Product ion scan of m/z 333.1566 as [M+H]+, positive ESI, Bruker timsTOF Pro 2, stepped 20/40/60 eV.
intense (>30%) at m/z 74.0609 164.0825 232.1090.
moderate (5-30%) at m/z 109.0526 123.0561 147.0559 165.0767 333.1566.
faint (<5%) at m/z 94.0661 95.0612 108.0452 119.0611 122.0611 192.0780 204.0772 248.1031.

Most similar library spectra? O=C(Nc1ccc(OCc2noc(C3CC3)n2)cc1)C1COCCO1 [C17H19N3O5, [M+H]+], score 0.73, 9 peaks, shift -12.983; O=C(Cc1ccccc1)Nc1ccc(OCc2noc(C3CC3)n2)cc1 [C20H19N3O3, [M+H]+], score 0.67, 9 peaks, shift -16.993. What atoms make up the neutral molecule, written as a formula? C16H20N4O4. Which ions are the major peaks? 232.1090 C12H14N3O2+; 164.0825 C8H10N3O+; 74.0609 C3H8NO+. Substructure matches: amide, methoxy, primary amine, benzene ring. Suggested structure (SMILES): C1CC1c1nc(COc2ccc(NC(=O)C(N)COC)cc2)no1.
